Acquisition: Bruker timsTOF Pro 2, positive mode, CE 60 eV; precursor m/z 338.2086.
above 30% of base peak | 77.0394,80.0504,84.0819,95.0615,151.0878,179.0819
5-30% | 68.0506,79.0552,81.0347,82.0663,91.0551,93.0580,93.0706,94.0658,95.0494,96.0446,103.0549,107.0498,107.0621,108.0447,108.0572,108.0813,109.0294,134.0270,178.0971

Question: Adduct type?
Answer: [M+H]+
Question: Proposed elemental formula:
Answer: C17H27N3O4
Question: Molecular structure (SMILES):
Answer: CCc1n[nH]c(=O)c(C(=O)N2CC(COC)OC(C)(C)C2)c1CC
